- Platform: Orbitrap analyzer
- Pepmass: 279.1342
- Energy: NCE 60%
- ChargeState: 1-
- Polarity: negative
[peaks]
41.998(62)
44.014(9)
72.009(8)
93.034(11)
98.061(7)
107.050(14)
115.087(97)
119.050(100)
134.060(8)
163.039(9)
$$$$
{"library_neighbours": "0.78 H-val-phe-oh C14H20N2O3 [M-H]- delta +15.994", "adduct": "[M-H]-", "formula": "C14H20N2O4", "precursor_ion": "C14H19N2O4-", "rdbe": "6", "name": "Val-Tyr", "smiles": "CC(C)C(N)C(=O)NC(Cc1ccc(O)cc1)C(=O)O"}
